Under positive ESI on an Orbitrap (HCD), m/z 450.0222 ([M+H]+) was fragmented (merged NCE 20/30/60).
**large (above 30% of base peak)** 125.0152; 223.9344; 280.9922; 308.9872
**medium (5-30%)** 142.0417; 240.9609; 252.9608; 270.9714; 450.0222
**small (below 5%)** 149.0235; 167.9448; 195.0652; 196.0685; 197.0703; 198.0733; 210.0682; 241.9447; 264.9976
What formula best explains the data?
C19H17BrClN3O3
Precursor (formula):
C19H18BrClN3O3+
Diagnostic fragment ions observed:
125.0152 = chlorobenzyl
Which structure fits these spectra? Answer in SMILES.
O=C(CCCn1c(=O)[nH]c2ccc(Br)cc2c1=O)NCc1cccc(Cl)c1
